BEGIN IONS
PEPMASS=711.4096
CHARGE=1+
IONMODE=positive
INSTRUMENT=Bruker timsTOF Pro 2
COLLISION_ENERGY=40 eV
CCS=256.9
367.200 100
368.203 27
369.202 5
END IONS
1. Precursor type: [2M+Na]+
2. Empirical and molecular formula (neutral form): C20H28N2O3
3. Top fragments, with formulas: 367.200 C20H28N2NaO3+
